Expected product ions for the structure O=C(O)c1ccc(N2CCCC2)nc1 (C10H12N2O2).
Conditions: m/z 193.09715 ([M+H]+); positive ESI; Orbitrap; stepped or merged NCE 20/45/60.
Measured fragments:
Product m/z	RA	label
193.09724	100	C10H13N2O2+
191.08156	6
151.05018	29	C7H7N2O2+
133.03968	8	C7H5N2O+
123.05529	2	C6H7N2O+
106.02873	2	C6H4NO+
78.03379	5	C5H4N+
55.05423	3	C4H7+
